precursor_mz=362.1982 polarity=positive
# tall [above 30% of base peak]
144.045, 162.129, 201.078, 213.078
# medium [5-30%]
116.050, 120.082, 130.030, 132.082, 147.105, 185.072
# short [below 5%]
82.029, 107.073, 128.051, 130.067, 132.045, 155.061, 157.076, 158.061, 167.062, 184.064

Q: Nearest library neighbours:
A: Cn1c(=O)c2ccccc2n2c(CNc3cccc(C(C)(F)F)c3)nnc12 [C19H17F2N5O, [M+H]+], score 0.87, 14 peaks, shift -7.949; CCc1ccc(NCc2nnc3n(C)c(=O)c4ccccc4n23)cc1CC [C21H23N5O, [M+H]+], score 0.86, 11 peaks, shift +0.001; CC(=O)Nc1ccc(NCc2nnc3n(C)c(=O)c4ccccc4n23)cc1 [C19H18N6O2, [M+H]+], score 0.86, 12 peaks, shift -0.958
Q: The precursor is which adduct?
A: [M+H]+
Q: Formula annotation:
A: C21H23N5O
Q: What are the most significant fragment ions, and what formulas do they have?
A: 213.078 C11H9N4O+; 201.078 C10H9N4O+; 162.129 C11H16N+; 147.105 C10H13N+; 132.082 C9H10N+; 130.067 C9H8N+; 120.082 C8H10N+; 116.050 C8H6N+
Q: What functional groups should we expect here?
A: aniline nitrogen, benzene ring, pyrimidine
Q: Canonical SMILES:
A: CCC(C)c1ccccc1NCc1nnc2n(C)c(=O)c3ccccc3n12
Q: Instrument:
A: Bruker timsTOF Pro 2
Q: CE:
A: 40 eV
Q: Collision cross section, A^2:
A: 191.8
